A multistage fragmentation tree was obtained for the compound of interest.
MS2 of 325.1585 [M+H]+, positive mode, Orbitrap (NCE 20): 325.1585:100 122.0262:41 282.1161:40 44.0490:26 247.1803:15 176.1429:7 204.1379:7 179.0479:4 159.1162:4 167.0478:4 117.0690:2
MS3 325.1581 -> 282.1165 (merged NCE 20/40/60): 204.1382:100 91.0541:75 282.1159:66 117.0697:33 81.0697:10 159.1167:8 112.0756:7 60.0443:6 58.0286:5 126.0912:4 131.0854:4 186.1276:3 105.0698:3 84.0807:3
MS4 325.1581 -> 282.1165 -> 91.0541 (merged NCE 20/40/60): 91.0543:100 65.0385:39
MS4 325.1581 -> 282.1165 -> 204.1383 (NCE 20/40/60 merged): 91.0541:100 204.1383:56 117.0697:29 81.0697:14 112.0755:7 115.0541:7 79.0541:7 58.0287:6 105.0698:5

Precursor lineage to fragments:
C16H25N2O3S+ -(C2H5N)-> C14H20NO3S+ -(C7H13NO3S)-> C7H7+
C16H25N2O3S+ -(C2H5N)-> C14H20NO3S+ -(CH2O2S)-> C13H18NO+
formula	C16H24N2O3S
smiles	CN(CC(=O)N1CCCCC(c2ccccc2)C1)S(C)(=O)=O
